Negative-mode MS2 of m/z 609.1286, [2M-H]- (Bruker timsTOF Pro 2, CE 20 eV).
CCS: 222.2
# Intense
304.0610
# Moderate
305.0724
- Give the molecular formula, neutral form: C13H11F4NO3
